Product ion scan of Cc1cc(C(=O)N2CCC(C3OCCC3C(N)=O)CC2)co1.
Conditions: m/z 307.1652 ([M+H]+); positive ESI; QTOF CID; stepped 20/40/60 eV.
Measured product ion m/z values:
#ProductMz  RA  annotation
81.0341  51  C5H5O+
109.0291  981  C6H5O2+
164.1083  27  C10H14NO+
181.1345  90  C10H17N2O+
290.1397  99  C16H20NO4+
307.1657  1000  C16H23N2O4+
